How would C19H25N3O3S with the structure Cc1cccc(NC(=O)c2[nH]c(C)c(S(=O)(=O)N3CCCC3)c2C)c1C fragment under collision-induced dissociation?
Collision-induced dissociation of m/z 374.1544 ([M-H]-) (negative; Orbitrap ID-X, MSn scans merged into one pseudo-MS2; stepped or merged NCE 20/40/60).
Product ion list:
- large (>30%): 256.1216	229.0982	109.0534
- medium (5-30%): 374.1542 [C19H24N3O3S-]	257.0931	239.1187 [C15H15N2O-]	184.1130	55.0188
